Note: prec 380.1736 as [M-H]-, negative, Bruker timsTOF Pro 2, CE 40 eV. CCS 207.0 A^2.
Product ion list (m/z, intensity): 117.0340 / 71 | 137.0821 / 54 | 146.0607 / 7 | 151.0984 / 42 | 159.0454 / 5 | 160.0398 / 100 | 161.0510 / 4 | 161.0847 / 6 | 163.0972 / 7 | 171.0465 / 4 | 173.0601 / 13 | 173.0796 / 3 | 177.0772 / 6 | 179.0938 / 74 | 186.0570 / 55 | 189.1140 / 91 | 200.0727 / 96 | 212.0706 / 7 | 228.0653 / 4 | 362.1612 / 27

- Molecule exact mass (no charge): 381.1801
- Precursor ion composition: C20H22N5O3-
- Fragment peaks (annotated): 200.0727 C12H10NO2-, 189.1140 C10H13N4-, 160.0398 C9H6NO2-
- Annotation, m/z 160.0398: C9H6NO2-
- Which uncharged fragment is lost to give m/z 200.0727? C8H12N4O
- Which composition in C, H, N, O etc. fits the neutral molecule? C20H23N5O3
- How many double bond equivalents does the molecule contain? 12
- Which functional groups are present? amide, alcohol, benzene ring, pyrrolidine, furan, pyrimidine
- In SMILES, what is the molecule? N(C)(C)c1cc(N2CC(O)CC2CNC(=O)c2ccc3ccoc3c2)ncn1
